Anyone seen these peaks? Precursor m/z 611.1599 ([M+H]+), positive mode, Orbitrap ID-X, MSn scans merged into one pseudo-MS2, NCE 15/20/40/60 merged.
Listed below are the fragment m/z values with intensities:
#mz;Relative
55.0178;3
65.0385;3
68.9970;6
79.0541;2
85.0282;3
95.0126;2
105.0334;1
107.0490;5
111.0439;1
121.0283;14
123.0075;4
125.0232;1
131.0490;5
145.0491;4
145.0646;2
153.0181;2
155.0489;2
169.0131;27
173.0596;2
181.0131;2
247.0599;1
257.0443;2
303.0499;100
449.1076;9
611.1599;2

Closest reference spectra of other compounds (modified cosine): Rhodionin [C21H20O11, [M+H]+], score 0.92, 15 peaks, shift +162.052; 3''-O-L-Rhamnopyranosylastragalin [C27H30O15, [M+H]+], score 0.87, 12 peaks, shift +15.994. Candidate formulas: C27H30O16 (-1.2 ppm), C18H35ClF3N2O13P (+1.5 ppm), C35H25F3N2O3S (-1.9 ppm); 514 CHNOPSFCl formulas within 5 ppm. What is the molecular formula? C27H30O16. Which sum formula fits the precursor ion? C27H31O16+. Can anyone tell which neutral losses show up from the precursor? C6H10O5 (an anhydrohexose) to 449.1076. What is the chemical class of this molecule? Phenylpropanoids and polyketides / Flavonoids. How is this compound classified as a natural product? Shikimates and Phenylpropanoids / Flavonoids. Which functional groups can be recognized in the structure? phenol, alcohol, glycoside, benzene ring. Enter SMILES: CC1OC(Oc2cc(O)c3c(=O)c(O)c(-c4ccc(O)cc4)oc3c2O)C(O)C(OC2OC(CO)C(O)C(O)C2O)C1O. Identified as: Rhodiosin.
